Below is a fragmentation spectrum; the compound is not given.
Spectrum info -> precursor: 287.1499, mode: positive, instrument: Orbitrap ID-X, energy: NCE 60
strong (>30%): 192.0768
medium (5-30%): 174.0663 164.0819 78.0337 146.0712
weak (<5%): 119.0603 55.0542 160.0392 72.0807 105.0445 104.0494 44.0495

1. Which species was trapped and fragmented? [M+H]+
2. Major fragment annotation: 174.0663 C9H8N3O+; 146.0712 C8H8N3+; 78.0337 C5H4N+
3. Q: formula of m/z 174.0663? C9H8N3O+
4. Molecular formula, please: C15H18N4O2
5. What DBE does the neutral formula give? 9
6. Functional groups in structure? amide; morpholine; pyrazole; pyrimidine
7. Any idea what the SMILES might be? Cc1cc(C)n2ncc(C(=O)N3CCOCC34CC4)c2n1
